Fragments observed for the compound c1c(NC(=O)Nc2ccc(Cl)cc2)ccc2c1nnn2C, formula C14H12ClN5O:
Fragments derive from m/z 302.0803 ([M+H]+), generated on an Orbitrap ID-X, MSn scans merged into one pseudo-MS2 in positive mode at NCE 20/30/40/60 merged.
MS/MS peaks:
big peaks [30-100%] at m/z 175.0614 [C8H7N4O+].
mid-size peaks [5-30%] at m/z 77.0259 90.0337 [C6H4N+] 91.0416 [C6H5N+] 119.0364 302.0802 [C14H13ClN5O+].
